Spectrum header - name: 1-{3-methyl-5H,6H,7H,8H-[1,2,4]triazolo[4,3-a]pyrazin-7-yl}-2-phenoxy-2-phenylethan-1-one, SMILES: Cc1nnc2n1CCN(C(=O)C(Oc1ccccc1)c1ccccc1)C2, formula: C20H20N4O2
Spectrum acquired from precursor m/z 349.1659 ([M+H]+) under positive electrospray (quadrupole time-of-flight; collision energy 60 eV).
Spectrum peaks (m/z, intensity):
84.056; 58
91.055; 28
96.056; 49
97.064; 58
110.072; 347
137.083; 999
